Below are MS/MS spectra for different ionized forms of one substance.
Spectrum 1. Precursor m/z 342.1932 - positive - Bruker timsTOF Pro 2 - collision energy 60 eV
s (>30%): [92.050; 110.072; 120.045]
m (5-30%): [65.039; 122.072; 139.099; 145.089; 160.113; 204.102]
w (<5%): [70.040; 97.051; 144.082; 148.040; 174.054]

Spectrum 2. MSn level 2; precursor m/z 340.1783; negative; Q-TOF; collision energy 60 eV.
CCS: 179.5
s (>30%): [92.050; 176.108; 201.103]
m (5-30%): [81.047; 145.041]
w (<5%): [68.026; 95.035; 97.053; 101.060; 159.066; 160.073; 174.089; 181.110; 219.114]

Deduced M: 341.1859 from 342.1932 as [M+H]+, 341.1856 from 340.1783 as [M-H]-.
{"formula": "C18H23N5O2", "fragments": "from the [M-H]- precursor, 219.114 C12H15N2O2-, 201.103 C12H13N2O-, 176.108 C11H14NO-, 145.041 C8H5N2O-, 92.050 C6H6N-", "smiles": "CC(C)(C)C(=O)Nc1ccccc1C(=O)NCc1nncn1C1CC1"}
